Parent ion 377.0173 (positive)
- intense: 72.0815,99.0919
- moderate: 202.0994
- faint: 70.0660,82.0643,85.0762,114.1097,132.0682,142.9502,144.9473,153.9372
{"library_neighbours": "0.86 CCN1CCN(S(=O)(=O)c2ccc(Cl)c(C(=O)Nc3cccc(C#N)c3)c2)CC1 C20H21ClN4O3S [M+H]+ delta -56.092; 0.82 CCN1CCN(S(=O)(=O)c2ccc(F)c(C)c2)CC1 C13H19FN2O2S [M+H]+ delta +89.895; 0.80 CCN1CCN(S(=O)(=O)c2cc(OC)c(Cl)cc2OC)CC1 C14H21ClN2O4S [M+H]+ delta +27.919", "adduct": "[M+H]+", "neutral_mass": "376.0092", "formula": "C13H17BrN2O4S", "precursor_ion": "C13H18BrN2O4S+", "fragments": "99.0919 C5H11N2+; 85.0762 C4H9N2+; 72.0815 C4H10N+", "smiles": "CCN1CCN(S(=O)(=O)c2ccc(C(=O)O)cc2Br)CC1", "instrument": "Bruker timsTOF Pro 2", "collision_energy": "60 eV", "ccs": "173.4"}
